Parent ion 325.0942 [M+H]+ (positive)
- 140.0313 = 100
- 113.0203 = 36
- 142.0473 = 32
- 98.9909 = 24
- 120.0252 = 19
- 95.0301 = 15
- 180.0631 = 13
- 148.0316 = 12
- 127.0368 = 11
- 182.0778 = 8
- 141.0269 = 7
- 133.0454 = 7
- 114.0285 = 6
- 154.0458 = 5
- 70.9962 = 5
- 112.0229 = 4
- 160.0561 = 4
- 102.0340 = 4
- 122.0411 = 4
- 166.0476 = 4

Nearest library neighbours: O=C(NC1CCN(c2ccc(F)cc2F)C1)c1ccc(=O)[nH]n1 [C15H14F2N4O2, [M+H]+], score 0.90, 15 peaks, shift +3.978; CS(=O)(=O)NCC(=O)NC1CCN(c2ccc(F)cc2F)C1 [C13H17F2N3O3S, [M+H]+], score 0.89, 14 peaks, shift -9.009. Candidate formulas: C16H18ClFN2S (+1.8 ppm), C6H16ClF3N8S (+3.1 ppm), C14H14F2N4OS (+4.0 ppm), C12H16F3N2O3P (+5.7 ppm), C8H19F3N4O2S2 (-10.0 ppm); 72 CHNOPSFCl formulas within 10 ppm. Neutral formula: C14H14F2N4OS. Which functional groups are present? amide, aniline nitrogen, benzene ring, pyrrolidine, aryl fluoride. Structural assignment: c1c(F)ccc(N2CCC(NC(=O)c3snnc3C)C2)c1F. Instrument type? Bruker timsTOF Pro 2. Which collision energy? 60 eV.
